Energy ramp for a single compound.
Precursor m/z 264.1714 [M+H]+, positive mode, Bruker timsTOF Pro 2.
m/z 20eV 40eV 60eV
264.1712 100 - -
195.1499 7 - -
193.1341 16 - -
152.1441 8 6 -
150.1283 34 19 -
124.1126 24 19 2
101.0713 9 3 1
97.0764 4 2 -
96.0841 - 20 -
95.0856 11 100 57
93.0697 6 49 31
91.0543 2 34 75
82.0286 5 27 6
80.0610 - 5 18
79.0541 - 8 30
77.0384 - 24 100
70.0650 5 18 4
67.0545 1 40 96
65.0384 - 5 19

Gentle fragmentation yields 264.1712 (C14H22N3O2+) as the main ion, while stronger fragmentation makes 77.0384 (C6H5+) the main ion.
What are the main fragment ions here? 150.1283 C10H16N+, 124.1126 C8H14N+, 95.0856 C7H11+, 93.0697 C7H9+, 91.0543 C7H7+, 82.0286 C4H4NO+, 80.0610 C6H8+, 79.0541 C6H7+
Molecular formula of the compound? C14H21N3O2
Give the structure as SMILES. Cc1noc(COC2CN(CC3CC=CCC3)C2)n1
